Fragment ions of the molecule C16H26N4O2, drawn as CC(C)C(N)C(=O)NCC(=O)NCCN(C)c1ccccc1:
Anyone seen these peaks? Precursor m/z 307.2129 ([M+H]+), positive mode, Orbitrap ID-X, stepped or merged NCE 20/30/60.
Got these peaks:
101.0707 ... 100 "C4H9N2O+", 200.1396 ... 85 "C9H18N3O2+", 72.0441 ... 57 "C3H6NO+", 72.0805 ... 55 "C4H10N+", 307.2133 ... 37 "C16H27N4O2+", 208.1447 ... 36 "C11H18N3O+", 55.0540 ... 21 "C4H7+", 151.1230 ... 12 "C9H15N2+", 134.0962 ... 10 "C9H12N+", 44.0493 ... 3 "C2H6N+", 289.2029 ... 3 "C16H25N4O+"
